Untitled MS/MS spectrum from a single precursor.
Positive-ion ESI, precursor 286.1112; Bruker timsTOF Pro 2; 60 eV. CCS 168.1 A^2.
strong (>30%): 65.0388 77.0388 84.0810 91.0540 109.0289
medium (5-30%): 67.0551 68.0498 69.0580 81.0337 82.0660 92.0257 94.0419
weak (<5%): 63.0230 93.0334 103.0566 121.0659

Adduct [M+H]+ -> M = 286.1112 - 1.0073 = 285.1039 Da
There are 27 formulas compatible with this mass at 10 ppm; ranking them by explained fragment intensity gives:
C11H13F2N5O2 +0.7 ppm, 100%
C13H19NO4S +1.6 ppm, 100%
C14H12FN5O +4.7 ppm, 100%
C13H16FNO5 +9.4 ppm, 100%
The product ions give C13H19NO4S and C11H13F2N5O2 the same support; formula: C13H19NO4S (+1.6 ppm, RDBE 5).
Going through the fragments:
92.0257 C6H4O+, loss of C7H16NO3S
91.0540 C7H7+, loss of C6H13NO4S
84.0810 C5H10N+, loss of C8H10O4S
81.0337 C5H5O+, loss of C8H15NO3S
77.0388 C6H5+, loss of C7H15NO4S; phenyl
67.0551 C5H7+, loss of C8H13NO4S
65.0388 C5H5+, loss of C8H15NO4S
Portions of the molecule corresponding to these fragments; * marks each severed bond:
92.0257 *Oc1ccc(*)cc1
77.0388 *c1ccc(*)cc1
Identified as CCOc1ccc(S(=O)(=O)NCC2CCCO2)cc1 (molecular formula C13H19NO4S).
